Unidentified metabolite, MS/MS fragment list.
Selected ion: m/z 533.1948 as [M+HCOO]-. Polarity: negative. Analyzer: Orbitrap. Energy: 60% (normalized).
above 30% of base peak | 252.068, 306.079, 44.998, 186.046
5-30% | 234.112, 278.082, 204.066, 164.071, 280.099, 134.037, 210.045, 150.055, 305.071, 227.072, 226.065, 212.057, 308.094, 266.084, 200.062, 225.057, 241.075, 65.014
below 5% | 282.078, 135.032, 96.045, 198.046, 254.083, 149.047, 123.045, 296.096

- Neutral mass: 488.1972
- Determine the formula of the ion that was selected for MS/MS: C27H26FN6O5-
- What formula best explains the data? C26H25FN6O3
- Annotation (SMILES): COc1ccc(C(C)NC(=O)CCc2nnc3c4cc(-c5ccc(F)cc5)nn4ccn23)cc1OC
